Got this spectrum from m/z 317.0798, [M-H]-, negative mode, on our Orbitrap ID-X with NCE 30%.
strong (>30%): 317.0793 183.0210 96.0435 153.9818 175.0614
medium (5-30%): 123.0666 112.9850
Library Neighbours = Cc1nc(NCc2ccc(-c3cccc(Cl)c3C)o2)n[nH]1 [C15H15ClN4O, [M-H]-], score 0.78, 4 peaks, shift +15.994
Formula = C15H15ClN4O2
Fragments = 175.0614 C8H7N4O-, 96.0435 C3H4N4-
Smiles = COc1ccc(-c2ccc(CNc3n[nH]c(C)n3)o2)cc1Cl
Name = N-{[5-(3-chloro-4-methoxyphenyl)-2-furyl]methyl}-N-(5-methyl-1H-1,2,4-triazol-3-yl)amine
